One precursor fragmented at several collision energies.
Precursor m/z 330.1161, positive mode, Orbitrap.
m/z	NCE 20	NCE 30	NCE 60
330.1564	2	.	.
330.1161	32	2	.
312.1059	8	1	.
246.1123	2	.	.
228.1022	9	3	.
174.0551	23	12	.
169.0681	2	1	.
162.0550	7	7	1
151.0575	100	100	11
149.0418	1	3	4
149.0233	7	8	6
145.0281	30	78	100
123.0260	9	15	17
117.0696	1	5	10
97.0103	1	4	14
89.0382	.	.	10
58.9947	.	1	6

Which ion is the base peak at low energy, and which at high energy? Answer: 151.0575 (C9H11S+) and 145.0281 (C9H5O2+), respectively.
Adduct: [M+H]+
Fragments: 174.0551 C10H8NO2+; 151.0575 C9H11S+; 145.0281 C9H5O2+; 123.0260 C7H7S+; 97.0103 C5H5S+
Formula: C18H19NO3S
Smiles: O=C(NCCC(CCO)c1cccs1)c1cc2ccccc2o1
